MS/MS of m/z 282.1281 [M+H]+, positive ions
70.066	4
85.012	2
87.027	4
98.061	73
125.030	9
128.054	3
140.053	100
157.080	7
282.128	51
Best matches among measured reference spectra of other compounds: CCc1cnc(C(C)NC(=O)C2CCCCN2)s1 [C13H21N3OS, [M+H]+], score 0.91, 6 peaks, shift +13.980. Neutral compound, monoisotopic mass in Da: 281.1198. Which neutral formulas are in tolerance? C21H15N (+1.3 ppm), C10H17F6NO (-2.2 ppm), C12H24ClNO2S (-2.9 ppm), C13H19N3O2S (+3.6 ppm); 21 CHNOPSFCl formulas within 10 ppm. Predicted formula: C13H19N3O2S. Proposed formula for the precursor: C13H20N3O2S+. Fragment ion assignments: 157.080 C7H13N2S+, 140.053 C7H10NS+, 125.030 C6H7NS+, 98.061 C5H8NO+, 70.066 C4H8N+. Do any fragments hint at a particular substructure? 70.066 = pyrrolinium (proline/pyrrolidine immonium). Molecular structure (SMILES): CCc1cnc(CCNC(=O)C2CCC(=O)N2C)s1. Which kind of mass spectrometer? Bruker timsTOF Pro 2. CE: 20/40/60 eV combined.
